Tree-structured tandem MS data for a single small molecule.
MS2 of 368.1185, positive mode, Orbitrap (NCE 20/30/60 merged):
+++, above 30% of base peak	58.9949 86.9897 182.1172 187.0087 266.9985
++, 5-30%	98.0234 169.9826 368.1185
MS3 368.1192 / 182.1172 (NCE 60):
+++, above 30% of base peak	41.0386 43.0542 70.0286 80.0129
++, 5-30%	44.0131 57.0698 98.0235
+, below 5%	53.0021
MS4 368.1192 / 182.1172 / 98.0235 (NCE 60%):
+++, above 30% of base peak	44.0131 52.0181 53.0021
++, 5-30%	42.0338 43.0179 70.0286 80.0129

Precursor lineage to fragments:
C17H23ClN3O2S+, minus C7H7ClN2S gives C10H16NO2+, minus C6H12 gives C4H4NO2+
1. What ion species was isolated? [M+H]+
2. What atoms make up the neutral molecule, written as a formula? C17H22ClN3O2S
3. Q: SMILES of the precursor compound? CCCCCCNC(=O)CC1SC(Nc2ccc(Cl)cc2)=NC1=O
